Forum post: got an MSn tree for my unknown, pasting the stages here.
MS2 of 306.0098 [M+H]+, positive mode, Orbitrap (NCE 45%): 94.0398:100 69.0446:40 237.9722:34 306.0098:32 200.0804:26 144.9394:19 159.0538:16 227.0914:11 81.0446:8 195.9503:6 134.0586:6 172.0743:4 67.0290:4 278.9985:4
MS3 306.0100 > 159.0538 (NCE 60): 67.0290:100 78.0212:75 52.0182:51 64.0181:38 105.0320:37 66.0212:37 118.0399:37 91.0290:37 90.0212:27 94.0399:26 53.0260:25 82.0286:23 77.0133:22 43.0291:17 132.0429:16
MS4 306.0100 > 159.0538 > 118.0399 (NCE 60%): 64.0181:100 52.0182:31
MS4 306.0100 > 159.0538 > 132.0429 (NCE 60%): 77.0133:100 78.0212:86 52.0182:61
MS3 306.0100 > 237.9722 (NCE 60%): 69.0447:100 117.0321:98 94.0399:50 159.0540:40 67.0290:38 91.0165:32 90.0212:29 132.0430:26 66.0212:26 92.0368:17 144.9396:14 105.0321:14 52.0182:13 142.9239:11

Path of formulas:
C10H9BrN7+ -(C3H4BrN2)-> C7H5N5+ -(CHN2)-> C6H4N3+
C10H9BrN7+ -(C3H4BrN2)-> C7H5N5+ -(CHN)-> C6H4N4+
C10H9BrN7+ -(C3H4N2)-> C7H5BrN5+
Q: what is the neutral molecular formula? C10H8BrN7. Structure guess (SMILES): Nc1nc(-n2cccn2)nc(-n2cccn2)c1Br. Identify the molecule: Taminadenant.
